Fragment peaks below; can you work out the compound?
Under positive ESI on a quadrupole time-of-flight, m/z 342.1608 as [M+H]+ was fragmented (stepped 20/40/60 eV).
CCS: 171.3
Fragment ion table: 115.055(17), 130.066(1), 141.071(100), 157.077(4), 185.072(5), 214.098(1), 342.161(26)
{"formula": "C22H19N3O", "smiles": "O=C(Cc1ccc(-n2cccn2)cc1)NCc1ccc2ccccc2c1"}
